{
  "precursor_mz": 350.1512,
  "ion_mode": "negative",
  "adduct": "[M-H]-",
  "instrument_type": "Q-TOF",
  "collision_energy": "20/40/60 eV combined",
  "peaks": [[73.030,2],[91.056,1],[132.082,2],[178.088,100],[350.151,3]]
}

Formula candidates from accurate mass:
C20H21N3O3 (+0.5 ppm), C15H22ClN7O (+3.0 ppm), C15H27FNO5P (-7.4 ppm), C16H25N5S2 (+9.5 ppm); 53 CHNOPSFCl formulas within 10 ppm
Provide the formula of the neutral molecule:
C20H21N3O3
MS2 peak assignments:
178.088 C10H12NO2-
What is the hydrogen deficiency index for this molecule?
12
Which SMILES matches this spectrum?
c1cccc(CN(C(=O)Cc2nn(C)c3ccccc23)C(C)C(=O)O)c1
